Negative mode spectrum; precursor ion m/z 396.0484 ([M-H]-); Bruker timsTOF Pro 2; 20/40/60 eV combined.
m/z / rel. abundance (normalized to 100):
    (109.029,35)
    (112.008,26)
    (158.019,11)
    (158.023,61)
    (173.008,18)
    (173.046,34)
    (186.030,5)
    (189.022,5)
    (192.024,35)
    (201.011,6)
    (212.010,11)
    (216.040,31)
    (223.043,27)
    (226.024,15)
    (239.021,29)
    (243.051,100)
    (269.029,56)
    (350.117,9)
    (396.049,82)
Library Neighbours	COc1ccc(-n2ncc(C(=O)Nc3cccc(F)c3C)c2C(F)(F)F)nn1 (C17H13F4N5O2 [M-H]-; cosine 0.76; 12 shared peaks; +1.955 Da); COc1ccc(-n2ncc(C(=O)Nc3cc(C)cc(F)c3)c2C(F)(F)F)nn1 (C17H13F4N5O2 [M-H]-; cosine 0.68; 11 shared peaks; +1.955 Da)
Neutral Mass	397.0553
Formula	C16H11ClF3N5O2
Precursor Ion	C16H10ClF3N5O2-
Groups	amide; methoxy; benzene ring; pyrazole; trifluoromethyl; aryl chloride
Name	N-(3-chlorophenyl)-1-(6-methoxypyridazin-3-yl)-5-(trifluoromethyl)-1H-pyrazole-4-carboxamide
Smiles	COc1ccc(-n2ncc(C(=O)Nc3cccc(Cl)c3)c2C(F)(F)F)nn1
